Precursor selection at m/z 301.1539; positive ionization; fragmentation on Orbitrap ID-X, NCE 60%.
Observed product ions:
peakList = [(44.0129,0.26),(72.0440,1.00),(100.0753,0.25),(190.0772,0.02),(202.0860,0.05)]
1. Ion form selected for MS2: [M+H]+
2. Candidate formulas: C12H21ClN6O (+0.3 ppm), C12H20F4N2O2 (+1.8 ppm), C17H20N2O3 (-2.6 ppm), C11H25ClN2O5 (+4.7 ppm); 15 CHNOPSFCl formulas within 5 ppm
3. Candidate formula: C17H20N2O3
4. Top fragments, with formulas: 202.0860 C12H12NO2+; 100.0753 C5H10NO+; 72.0440 C3H6NO+
5. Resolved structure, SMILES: c1ccc2c3c1c(OC(=O)N(CC)CC)cc(=O)n3CCC2
6. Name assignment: 5-oxo-2,3-dihydro-1H,5H-pyrido[3,2,1-ij]quinolin-7-yl diethylcarbamate
